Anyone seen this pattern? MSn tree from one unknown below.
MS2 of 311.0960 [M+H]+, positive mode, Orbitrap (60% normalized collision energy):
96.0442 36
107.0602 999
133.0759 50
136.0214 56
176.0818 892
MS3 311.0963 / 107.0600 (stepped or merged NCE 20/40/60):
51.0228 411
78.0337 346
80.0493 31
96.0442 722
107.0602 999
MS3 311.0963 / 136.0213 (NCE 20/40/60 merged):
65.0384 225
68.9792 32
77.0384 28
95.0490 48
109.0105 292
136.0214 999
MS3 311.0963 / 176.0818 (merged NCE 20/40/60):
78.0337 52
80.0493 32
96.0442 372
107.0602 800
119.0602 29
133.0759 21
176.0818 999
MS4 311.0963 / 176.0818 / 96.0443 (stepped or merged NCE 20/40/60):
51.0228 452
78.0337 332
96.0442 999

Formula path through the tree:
C16H15N4OS+, minus C10H8N2OS gives C6H7N2+
C16H15N4OS+, minus C9H9N3O gives C7H6NS+
C16H15N4OS+, minus C7H5NS gives C9H10N3O+
formula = C16H14N4OS
smiles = O=C(NC1CN(c2ccccn2)C1)c1nc2ccccc2s1
